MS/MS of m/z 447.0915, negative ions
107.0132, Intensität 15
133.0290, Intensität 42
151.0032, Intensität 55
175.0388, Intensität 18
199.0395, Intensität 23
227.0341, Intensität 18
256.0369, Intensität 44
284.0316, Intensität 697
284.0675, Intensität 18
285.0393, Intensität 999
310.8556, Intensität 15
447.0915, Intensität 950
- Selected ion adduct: [M-H]-
- Monoisotopic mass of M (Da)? 448.1006
- Formula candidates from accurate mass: C21H20O11 (-4.0 ppm), C26H21FO2S2 (+4.6 ppm), C16H20N2O13 (+5.0 ppm); 178 CHNOPSFCl formulas within 5 ppm
- Neutral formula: C21H20O11
- Which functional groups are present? phenol, alcohol, glycoside, benzene ring
- Structure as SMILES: O=c1cc(-c2ccc(O)c(O)c2)oc2cc(OC3OC(CO)C(O)C(O)C3O)cc(O)c12
- Name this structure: Cynaroside
- MS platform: Orbitrap ID-X
- Which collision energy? NCE 20/45/60 merged
